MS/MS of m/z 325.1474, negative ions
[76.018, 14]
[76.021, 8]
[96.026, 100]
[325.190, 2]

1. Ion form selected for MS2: [M-H]-
2. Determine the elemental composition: C18H19FN4O
3. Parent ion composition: C18H18FN4O-
4. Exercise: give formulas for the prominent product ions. 96.026 C5H3FN-, 76.018 C5H2N-
5. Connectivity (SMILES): CN(C)CCn1ccc2ccc(NC(=O)c3ccncc3F)cc21
6. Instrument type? Bruker timsTOF Pro 2
7. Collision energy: 40 eV
8. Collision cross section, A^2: 183.9
